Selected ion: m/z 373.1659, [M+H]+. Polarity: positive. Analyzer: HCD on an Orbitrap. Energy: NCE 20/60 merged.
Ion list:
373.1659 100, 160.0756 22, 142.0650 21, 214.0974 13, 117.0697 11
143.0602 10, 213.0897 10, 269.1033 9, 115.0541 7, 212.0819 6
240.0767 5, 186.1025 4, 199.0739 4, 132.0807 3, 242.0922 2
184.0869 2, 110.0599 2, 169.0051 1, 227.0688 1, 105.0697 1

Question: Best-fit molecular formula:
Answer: C22H20N4O2
Question: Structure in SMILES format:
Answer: Cc1ccc2nc3c(cc(C(=O)N4CCc5ccccc5C4)n3C)c(=O)n2c1
